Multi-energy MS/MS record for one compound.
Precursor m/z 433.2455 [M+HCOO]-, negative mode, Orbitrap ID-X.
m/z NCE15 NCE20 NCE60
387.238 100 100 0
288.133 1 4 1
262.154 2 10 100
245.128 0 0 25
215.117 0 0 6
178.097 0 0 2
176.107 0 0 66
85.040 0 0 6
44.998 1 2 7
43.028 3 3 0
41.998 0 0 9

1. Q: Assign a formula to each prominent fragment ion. 387.238 C21H31N4O3-, 176.107 C9H12N4-
2. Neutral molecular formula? C21H32N4O3
3. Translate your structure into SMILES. CC(C)(C)C(=O)Nc1ccc(C(=O)NCCNC(=O)NC2CCCCC2)cc1
4. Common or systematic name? N-(2-(3-cyclohexylureido)ethyl)-4-pivalamidobenzamide
